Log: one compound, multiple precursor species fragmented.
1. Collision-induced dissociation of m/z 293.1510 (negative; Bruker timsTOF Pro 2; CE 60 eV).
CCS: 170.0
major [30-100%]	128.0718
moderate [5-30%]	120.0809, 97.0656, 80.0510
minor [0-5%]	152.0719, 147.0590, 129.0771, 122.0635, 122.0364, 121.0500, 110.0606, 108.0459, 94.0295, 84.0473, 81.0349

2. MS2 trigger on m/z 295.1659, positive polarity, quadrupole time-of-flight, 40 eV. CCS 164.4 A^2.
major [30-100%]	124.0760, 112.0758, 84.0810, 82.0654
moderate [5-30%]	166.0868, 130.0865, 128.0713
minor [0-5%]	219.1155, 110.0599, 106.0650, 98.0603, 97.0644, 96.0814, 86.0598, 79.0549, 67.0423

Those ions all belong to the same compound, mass 294.1583 from 293.1510 as [M-H]-, 294.1586 from 295.1659 as [M+H]+.
What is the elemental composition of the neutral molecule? C15H22N2O4
Which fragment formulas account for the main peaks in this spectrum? from the [M-H]- precursor, 128.0718 C6H10NO2-, 120.0809 C8H10N-, 97.0656 C6H9O-, 94.0295 C5H4NO-, 80.0510 C5H6N-
Structure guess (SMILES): Cc1noc(C)c1C(C)CC(=O)N1CCCC(C(=O)O)C1
